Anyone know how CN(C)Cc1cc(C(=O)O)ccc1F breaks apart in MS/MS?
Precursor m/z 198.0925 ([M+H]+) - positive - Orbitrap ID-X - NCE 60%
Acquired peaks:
153.0346/100 = C8H6FO2+, 125.0395/39 = C7H6FO+, 97.0446/38 = C6H6F+, 95.0489/35 = C6H7O+, 107.0290/27 = C7H4F+, 77.0383/19 = C6H5+, 109.0446/15 = C7H6F+, 83.0289/10, 44.0493/7 = C2H6N+, 113.0395/6 = C6H6FO+, 105.0333/4 = C7H5O+, 51.0227/3, 136.0319/3 = C8H5FO+, 108.0368/3 = C7H5F+
